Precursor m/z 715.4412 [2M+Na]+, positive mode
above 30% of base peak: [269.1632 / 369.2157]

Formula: C20H30N2O3
Fragments: 369.2157 C20H30N2NaO3+, 269.1632 C15H22N2NaO+
Smiles: Cc1ccc(C2CC(C)N(C(=O)CN(C)C(=O)OC(C)(C)C)C2)cc1
Name: tert-butyl N-methyl-N-{2-[2-methyl-4-(4-methylphenyl)pyrrolidin-1-yl]-2-oxoethyl}carbamate
Instrument: Bruker timsTOF Pro 2
Collision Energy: 40 eV
Ccs: 276.1
